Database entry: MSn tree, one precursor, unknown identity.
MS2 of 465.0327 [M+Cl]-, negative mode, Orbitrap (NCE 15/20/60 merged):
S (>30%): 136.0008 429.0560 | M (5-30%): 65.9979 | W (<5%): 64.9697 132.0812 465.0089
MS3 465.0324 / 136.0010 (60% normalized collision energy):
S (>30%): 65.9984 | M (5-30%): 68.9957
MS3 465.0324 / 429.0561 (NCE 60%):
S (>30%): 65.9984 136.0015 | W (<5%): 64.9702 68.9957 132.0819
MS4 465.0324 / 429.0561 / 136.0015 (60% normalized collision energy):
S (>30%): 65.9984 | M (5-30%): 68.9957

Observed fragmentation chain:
C18H17ClF3N2O3S2-, minus C14H16ClNO2S2 gives C4HF3NO-
C18H17ClF3N2O3S2-, minus ClH gives C18H16F3N2O3S2-, minus C14H15NO2S2 gives C4HF3NO-
Formula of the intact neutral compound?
C18H17F3N2O3S2
2D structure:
Cc1sc(-c2cc(C(F)(F)F)on2)cc1S(=O)(=O)NCC(C)c1ccccc1
Substance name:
2-methyl-N-(2-phenylpropyl)-5-[5-(trifluoromethyl)-1,2-oxazol-3-yl]thiophene-3-sulfonamide
